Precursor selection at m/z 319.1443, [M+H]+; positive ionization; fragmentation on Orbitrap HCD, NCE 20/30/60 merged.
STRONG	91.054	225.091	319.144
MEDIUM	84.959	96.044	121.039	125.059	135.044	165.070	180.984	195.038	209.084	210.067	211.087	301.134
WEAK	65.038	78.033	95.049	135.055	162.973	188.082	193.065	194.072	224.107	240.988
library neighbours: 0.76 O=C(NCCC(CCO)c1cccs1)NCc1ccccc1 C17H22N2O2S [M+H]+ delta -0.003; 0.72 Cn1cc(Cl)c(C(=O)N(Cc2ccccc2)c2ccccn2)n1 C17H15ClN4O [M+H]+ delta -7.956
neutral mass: 318.1368
formula: C20H18N2O2
precursor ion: C20H19N2O2+
fragments: 301.134 C20H17N2O+, 225.091 C15H13O2+, 209.084 C14H11NO+, 135.044 C8H7O2+, 91.054 C7H7+
neutral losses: H2O (water) to 301.134
name: N-benzyl-3-methoxy-N-(2-pyridinyl)benzamide
smiles: COc1cccc(C(=O)N(Cc2ccccc2)c2ccccn2)c1
